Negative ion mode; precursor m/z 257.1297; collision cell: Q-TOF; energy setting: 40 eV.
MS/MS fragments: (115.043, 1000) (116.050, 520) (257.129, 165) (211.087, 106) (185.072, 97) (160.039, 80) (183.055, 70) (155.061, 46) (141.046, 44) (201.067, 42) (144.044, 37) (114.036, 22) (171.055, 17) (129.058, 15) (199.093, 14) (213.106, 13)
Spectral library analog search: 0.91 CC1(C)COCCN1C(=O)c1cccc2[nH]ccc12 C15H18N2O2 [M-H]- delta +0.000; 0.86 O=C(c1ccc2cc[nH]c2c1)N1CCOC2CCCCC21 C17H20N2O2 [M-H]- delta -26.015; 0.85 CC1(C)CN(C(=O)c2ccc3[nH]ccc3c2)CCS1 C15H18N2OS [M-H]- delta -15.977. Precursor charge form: [M-H]-. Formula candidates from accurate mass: C6H20FN6O2P (+0.1 ppm), C7H20ClFN6O (-0.5 ppm), C15H18N2O2 (+0.6 ppm); 13 CHNOPSFCl formulas within 10 ppm. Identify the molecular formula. C15H18N2O2. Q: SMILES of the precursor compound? c1(C(=O)N2CCOC(C)C2C)cccc2[nH]ccc12.
